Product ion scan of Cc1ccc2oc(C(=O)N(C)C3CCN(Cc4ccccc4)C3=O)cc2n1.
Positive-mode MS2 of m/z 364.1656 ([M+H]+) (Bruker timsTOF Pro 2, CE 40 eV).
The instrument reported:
364.1667 32 "C21H22N3O3+", 250.0878 7, 217.0984 6 "C12H13N2O2+", 203.1190 26 "C12H15N2O+", 191.0822 17 "C10H11N2O2+"
189.1027 6 "C11H13N2O+", 162.0559 14 "C9H8NO2+", 160.0402 100 "C9H6NO2+", 158.0610 4 "C10H8NO+", 134.0606 64 "C8H8NO+"
133.0527 3 "C8H7NO+", 120.0812 6 "C8H10N+", 104.0497 4 "C7H6N+", 91.0546 52 "C7H7+"
